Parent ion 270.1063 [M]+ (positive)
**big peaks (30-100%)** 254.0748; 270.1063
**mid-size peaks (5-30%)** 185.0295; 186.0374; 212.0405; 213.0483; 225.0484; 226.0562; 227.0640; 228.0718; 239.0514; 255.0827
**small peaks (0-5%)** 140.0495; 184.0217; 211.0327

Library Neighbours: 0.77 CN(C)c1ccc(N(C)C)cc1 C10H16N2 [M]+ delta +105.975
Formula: C15H16N3S+
Fragments: 255.0827 C14H13N3S+, 254.0748 C14H12N3S+, 228.0718 C13H12N2S+, 227.0640 C13H11N2S+, 226.0562 C13H10N2S+
Groups: aniline nitrogen, benzene ring
Smiles: CNc1ccc2nc3ccc(=[N+](C)C)cc-3sc2c1
Instrument: Orbitrap ID-X, MSn scans merged into one pseudo-MS2
Collision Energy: stepped or merged NCE 20/40/60
